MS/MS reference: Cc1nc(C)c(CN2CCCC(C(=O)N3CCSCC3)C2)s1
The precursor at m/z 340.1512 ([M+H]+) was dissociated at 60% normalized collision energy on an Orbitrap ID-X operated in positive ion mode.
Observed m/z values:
strong (>30%): 126.0368 [C6H8NS+]
medium (5-30%): 112.0754 [C6H10NO+] 85.0103 [C4H5S+] 84.0804 [C5H10N+]
weak (<5%): 215.1213 [C10H19N2OS+] 104.0525 [C4H10NS+] 44.9792 [CHS+]
